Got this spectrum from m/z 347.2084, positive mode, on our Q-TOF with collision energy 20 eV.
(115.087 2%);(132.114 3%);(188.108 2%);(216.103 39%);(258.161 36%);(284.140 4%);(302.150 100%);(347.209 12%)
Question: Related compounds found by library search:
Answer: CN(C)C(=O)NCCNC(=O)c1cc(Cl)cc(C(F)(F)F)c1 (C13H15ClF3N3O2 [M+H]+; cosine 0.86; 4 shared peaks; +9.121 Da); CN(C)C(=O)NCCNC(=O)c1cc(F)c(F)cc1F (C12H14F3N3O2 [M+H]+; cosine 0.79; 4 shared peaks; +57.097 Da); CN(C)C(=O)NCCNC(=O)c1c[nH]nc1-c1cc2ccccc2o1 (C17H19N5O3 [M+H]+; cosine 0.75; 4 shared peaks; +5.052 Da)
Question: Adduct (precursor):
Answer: [M+H]+
Question: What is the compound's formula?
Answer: C18H26N4O3
Question: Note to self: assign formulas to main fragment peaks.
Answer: 302.150 C16H20N3O3+, 284.140 C16H18N3O2+, 258.161 C15H20N3O+, 216.103 C13H14NO2+
Question: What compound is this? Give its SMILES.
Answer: O=C1C(C(=O)NCCNC(=O)N(C)C)CCN1c1cc(C)cc(C)c1
Question: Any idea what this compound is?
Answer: N-{2-[(dimethylcarbamoyl)amino]ethyl}-1-(3,5-dimethylphenyl)-2-oxopyrrolidine-3-carboxamide
